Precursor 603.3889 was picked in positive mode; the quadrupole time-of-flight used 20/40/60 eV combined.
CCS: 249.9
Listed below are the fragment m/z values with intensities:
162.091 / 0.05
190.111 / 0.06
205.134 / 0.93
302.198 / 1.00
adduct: [2M+H]+
neutral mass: 301.1903
formula: C16H23N5O
fragments: 302.198 C16H24N5O+; 205.134 C12H17N2O+; 162.091 C10H12NO+
groups: methoxy, tertiary amine, aniline nitrogen, benzene ring, piperazine
smiles: n1nc(CN2CCN(c3cccc(OC)c3)CC2)n(C)c1C
